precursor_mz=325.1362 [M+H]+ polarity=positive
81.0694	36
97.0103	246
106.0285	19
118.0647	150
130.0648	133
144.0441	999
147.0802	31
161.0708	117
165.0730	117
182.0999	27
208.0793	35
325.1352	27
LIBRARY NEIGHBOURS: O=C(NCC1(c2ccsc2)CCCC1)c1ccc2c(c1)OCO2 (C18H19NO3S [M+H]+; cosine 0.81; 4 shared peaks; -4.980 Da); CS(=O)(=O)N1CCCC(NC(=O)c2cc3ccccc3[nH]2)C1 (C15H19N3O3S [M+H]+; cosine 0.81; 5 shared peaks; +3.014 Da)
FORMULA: C19H20N2OS
FRAGMENTS: 144.0441 C9H6NO+, 118.0647 C8H8N+, 97.0103 C5H5S+
GROUPS: amide; benzene ring; indole; thiophene
SMILES: O=C(NCC1(c2ccsc2)CCCC1)c1cc2ccccc2[nH]1
INSTRUMENT: Orbitrap ID-X
COLLISION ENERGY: NCE 30%
